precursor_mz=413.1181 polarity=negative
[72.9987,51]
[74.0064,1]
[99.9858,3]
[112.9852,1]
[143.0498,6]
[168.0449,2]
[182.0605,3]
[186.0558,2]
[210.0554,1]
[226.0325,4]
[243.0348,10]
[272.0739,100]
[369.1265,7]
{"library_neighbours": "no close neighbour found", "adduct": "[M-H]-", "neutral_mass": "414.1249", "formula": "C21H22N2O5S", "precursor_ion": "C21H21N2O5S-", "fragments": "369.1265 C20H21N2O3S-, 272.0739 C15H14NO2S-, 72.9987 C2H3NS-", "class": "Organic acids and derivatives > Carboxylic acids and derivatives > Amino acids, peptides, and analogues", "groups": "carboxylic acid; amide; lactam; thioether; benzene ring", "name": "nafcillin", "smiles": "CCOc1ccc2ccccc2c1C(=O)NC1C(=O)N2C1SC(C)(C)C2C(=O)O", "instrument": "Orbitrap ID-X", "collision_energy": "stepped or merged NCE 15/20/60"}
